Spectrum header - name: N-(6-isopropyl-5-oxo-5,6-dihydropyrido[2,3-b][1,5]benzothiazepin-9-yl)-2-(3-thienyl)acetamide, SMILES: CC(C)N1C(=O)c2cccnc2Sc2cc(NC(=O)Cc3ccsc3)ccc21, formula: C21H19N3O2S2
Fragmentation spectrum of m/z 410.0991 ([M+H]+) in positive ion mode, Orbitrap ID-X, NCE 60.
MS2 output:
Peak      peak_mz   I(rel)    ion
=======================================
1         270.0334  13        C13H8N3O2S+
2         253.1210  4
3         244.0541  22        C12H10N3OS+
4         243.0462  13
5         237.0535  4
6         211.0741  100
7         210.0663  4
8         98.0182   3         C5H6S+
9         97.0104   48        C5H5S+
